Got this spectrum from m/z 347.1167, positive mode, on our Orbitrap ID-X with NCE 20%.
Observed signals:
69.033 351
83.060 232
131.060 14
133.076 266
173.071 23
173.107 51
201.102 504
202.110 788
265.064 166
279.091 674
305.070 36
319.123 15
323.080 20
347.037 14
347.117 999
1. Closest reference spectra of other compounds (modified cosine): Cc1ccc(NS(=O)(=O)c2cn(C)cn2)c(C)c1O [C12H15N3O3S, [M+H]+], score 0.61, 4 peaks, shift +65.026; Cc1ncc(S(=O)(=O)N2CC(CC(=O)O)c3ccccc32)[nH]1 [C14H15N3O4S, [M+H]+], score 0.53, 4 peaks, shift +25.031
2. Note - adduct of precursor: [M+H]+
3. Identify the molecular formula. C16H18N4O3S
4. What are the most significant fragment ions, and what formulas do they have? 279.091 C12H15N4O2S+; 202.110 C12H14N2O+; 201.102 C12H13N2O+
5. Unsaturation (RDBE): 10
6. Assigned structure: c1c(S(=O)(=O)Nc2ccc3c(c2)N(C(=O)C2CC2)CC3)cnn1C
